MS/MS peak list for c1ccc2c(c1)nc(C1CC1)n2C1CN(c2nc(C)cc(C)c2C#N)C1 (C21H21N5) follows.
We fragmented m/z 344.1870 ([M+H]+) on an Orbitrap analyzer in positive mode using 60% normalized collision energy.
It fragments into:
Tall (over 30%) at m/z 149.0707.
Medium (5 to 30%) at m/z 104.0493 [C7H6N+], 131.0602 [C8H7N2+], 158.0711 [C9H8N3+], 171.0790 [C10H9N3+], 186.1024 [C11H12N3+].
Short (up to 5%) at m/z 159.0915 [C10H11N2+], 169.0759 [C11H9N2+], 185.0943 [C11H11N3+].
